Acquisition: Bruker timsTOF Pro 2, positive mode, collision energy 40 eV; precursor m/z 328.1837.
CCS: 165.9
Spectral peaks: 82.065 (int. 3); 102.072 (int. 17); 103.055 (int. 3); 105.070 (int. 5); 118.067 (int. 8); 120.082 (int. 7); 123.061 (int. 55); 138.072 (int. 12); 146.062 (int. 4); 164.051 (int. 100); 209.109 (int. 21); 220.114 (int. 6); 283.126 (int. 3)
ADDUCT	[M+H]+
FORMULA	C16H23F2N3O2
SMILES	CN(C)Cc1cc(CNC(=O)N2CC(F)CC2CO)ccc1F
